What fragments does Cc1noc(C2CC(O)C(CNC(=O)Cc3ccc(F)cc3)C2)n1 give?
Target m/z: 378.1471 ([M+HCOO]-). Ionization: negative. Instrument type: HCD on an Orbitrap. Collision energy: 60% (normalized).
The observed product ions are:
picco 41.9983 int. 47,
picco 44.9980 int. 100,
picco 109.0461 int. 7
